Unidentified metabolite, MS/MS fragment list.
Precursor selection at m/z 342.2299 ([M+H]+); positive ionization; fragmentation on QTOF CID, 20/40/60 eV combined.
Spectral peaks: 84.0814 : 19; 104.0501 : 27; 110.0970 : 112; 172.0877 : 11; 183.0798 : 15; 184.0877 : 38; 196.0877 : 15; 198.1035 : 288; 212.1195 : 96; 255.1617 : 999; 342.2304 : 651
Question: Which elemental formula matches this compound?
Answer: C19H27N5O
Question: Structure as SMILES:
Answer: CC(C)NC(=O)C(C)N1CCC(c2nc(-c3ccccc3)n[nH]2)CC1
